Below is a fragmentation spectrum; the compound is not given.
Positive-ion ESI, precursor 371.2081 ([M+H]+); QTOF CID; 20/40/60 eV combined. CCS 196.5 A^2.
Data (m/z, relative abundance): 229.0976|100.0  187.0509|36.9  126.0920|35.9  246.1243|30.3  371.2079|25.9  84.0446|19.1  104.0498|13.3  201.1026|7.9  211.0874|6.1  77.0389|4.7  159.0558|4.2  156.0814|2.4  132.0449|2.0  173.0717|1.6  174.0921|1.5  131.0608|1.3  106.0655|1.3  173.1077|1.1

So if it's [M+H]+, the molecule itself is 371.2081 - 1.0073 = 370.2008 Da.
Formula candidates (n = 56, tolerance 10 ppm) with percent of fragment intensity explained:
C11H28FN8O3P +0.6 ppm, 90%
C20H26N4O3 +0.9 ppm, 100%
C10H24F2N10O3 +2.0 ppm, 76%
C17H30ClF3N2O +2.6 ppm, 82%
C15H27ClN8O +3.2 ppm, 92%
Taking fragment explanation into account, C20H26N4O3 ranks highest (+0.9 ppm; RDBE 10).
Assigned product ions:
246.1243 C13H16N3O2+, loss of C7H11NO
229.0976 C13H13N2O2+, loss of C7H14N2O
187.0509 C10H7N2O2+, loss of C10H20N2O
126.0920 C7H12NO+, loss of C13H15N3O2
84.0446 C4H6NO+, loss of C16H21N3O2
Substructure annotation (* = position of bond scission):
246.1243 *NC(=O)c1nn(-c2ccccc2)cc1OCCC
229.0976 *C(=O)c1nn(-c2ccccc2)cc1OCCC
187.0509 *Oc1cn(-c2ccccc2)nc1C(*)=O
126.0920 *C1CC(=O)N(C(C)C)C1
Output: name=N-[5-oxo-1-(propan-2-yl)pyrrolidin-3-yl]-1-phenyl-4-propoxy-1H-pyrazole-3-carboxamide; formula=C20H26N4O3; smiles=CCCOc1cn(-c2ccccc2)nc1C(=O)NC1CC(=O)N(C(C)C)C1
